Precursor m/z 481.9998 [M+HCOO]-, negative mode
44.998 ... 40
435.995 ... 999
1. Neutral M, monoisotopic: 437.0020
2. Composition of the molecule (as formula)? C15H15BrF3N3O2S
3. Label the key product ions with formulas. 435.995 C15H14BrF3N3O2S-
4. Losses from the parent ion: CH2O2 (formic acid from the adduct) to 435.995
5. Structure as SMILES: O=S(=O)(Cc1ccc(C(F)(F)F)cc1)N1CC(Cn2cc(Br)cn2)C1
6. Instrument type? Orbitrap ID-X
7. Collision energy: NCE 15%
